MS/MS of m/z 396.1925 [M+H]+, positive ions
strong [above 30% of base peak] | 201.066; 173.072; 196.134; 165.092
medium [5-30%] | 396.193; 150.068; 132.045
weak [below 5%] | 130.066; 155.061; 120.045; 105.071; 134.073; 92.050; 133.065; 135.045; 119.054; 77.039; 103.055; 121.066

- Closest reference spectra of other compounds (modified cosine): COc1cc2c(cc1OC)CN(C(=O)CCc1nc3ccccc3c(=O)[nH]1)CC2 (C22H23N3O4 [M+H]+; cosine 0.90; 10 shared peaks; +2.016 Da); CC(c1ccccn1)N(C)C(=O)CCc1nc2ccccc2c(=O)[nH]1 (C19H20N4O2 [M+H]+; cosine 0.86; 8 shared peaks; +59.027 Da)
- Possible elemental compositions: C16H30ClF4NO3 (+0.5 ppm), C15H30F4NO4P (+0.9 ppm), C22H25N3O4 (+1.8 ppm); 83 CHNOPSFCl formulas within 10 ppm
- Predicted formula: C22H25N3O4
- What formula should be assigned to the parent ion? C22H26N3O4+
- Ring/double-bond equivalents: 12
- Structure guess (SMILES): COc1cc(CCN(C)C(=O)CCc2nc3ccccc3c(=O)[nH]2)ccc1OC
- MS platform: Bruker timsTOF Pro 2
- Energy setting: stepped 20/40/60 eV
- Collision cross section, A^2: 181.6
